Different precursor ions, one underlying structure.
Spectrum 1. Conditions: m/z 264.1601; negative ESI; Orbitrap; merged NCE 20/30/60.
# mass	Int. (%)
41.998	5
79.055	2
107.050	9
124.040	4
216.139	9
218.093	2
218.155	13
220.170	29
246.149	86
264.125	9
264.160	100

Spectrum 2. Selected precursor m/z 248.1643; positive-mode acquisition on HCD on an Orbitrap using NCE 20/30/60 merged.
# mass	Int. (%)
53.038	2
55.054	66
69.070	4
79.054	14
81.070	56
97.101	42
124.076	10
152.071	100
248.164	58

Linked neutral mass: 265.1674 from 264.1601 as [M-H]-, 265.1676 from 248.1643 as [M+H-H2O]+
Deduce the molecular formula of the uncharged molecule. C15H23NO3. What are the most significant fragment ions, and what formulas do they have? from the [M+H-H2O]+ precursor, 152.071 C8H10NO2+; 97.101 C7H13+; 81.070 C6H9+; 79.054 C6H7+; 55.054 C4H7+. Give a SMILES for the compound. CC1CCC(NC(=O)C2CC=CCC2C(=O)O)CC1.
